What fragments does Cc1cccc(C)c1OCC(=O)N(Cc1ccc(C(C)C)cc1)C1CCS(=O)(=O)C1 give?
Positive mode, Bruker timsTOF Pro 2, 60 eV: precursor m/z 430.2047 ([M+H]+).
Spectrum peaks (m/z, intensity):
above 30% of base peak	105.070	133.102
5-30%	91.055	115.055	117.071	118.078	131.086
below 5%	79.055
Collision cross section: 209.9
